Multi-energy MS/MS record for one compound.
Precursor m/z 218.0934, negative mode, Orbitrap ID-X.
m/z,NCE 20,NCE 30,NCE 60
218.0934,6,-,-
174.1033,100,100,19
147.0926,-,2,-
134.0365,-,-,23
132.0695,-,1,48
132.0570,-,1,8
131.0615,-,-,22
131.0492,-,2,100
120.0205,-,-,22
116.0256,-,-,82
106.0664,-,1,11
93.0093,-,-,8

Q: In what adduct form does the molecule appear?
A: [M-H]-
Q: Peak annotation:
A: 174.1033 C10H12N3-, 134.0365 C6H4N3O-, 116.0256 C6H2N3-
Q: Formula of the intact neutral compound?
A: C11H13N3O2
Q: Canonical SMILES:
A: c12nc(C)cc(C(=O)O)c1cnn2C(C)C
